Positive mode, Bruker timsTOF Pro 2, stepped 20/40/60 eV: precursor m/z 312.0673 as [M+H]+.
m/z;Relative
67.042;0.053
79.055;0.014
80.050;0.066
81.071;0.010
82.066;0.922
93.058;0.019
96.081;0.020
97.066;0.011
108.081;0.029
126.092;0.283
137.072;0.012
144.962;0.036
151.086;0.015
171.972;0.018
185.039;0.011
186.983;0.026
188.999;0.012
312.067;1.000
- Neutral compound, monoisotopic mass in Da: 311.0592
- Possible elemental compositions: C10H10FN7O2S (-0.2 ppm), C14H15Cl2N3O (+2.6 ppm), C10H19ClN3O2PS (-7.7 ppm); 66 CHNOPSFCl formulas within 10 ppm
- Deduce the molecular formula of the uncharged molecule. C14H15Cl2N3O
- Main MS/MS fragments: 144.962 C6H3Cl2+; 82.066 C5H8N+; 67.042 C4H5N+
- Write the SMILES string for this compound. Clc1ccc(-c2noc(CCC3CCNC3)n2)cc1Cl
